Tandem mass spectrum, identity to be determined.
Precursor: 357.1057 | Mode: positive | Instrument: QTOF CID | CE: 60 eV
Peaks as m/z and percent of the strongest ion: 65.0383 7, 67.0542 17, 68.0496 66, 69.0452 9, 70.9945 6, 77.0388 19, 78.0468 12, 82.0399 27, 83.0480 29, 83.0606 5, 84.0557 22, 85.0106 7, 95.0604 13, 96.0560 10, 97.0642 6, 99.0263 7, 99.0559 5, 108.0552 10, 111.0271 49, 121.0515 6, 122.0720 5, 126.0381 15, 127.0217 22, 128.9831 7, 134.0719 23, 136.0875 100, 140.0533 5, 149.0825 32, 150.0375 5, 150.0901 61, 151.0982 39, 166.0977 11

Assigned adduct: [M+H]+. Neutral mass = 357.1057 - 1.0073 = 356.0984 Da.
Mass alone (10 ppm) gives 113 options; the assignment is C14H20N4O3S2, error +2.1 ppm, RDBE 7.
Fragment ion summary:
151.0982 C7H11N4+, loss of C7H10O3S2
149.0825 C7H9N4+, loss of C7H12O3S2
136.0875 C7H10N3+, loss of C7H11NO3S2
134.0719 C7H8N3+, loss of C7H13NO3S2
111.0271 C6H7S+, loss of C8H14N4O3S
82.0399 C3H4N3+, loss of C11H17NO3S2
68.0496 C4H6N+, loss of C10H15N3O3S2
Identified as N-[2-(methoxymethyl)-5H,6H,7H,8H-[1,2,4]triazolo[1,5-a]pyridin-8-yl]-2,5-dimethylthiophene-3-sulfonamide (C14H20N4O3S2); SMILES: COCc1nc2n(n1)CCCC2NS(=O)(=O)c1cc(C)sc1C
Closely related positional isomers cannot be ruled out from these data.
